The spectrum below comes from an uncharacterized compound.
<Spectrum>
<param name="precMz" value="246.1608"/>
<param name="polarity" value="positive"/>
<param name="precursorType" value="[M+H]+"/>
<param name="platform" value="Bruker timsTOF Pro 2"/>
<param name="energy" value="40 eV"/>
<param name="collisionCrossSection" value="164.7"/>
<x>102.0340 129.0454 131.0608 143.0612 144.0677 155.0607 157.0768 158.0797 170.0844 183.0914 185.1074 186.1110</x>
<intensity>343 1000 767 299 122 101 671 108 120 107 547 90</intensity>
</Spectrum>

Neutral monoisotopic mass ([M+H]+): 246.1608 - 1.0073 = 245.1535 Da
Within 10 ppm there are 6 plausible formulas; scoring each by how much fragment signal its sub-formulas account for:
C11H20FN3O2 -1.8 ppm, 20%
C14H19N3O +2.9 ppm, 90%
C12H24NO2P -3.8 ppm, 82%
C13H24ClNO -4.6 ppm, 62%
C7H16FN9 +9.2 ppm, 87%
Selected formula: C14H19N3O (error +2.9 ppm, RDBE 7).
Main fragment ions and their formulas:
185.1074 C12H13N2+, loss of C2H7NO
183.0914 C12H11N2+, loss of C2H9NO
170.0844 C11H10N2+, loss of C3H10NO
157.0768 C10H9N2+, loss of C4H11NO
155.0607 C10H7N2+, loss of C4H13NO
143.0612 C9H7N2+, loss of C5H13NO
131.0608 C8H7N2+, loss of C6H13NO
129.0454 C8H5N2+, loss of C6H15NO
102.0340 C7H4N+, loss of C7H16N2O
Fragment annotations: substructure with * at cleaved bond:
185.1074 *C1CCN(c2ccc(C#N)cc2)CC1
183.0914 *C1CCN(c2ccc(C#N)cc2)CC1
170.0844 *CCN(CC*)c1ccc(C#N)cc1
102.0340 *c1ccc(C#N)cc1
It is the C14H19N3O compound drawn as N#Cc1ccc(N2CCC(NCCO)CC2)cc1.
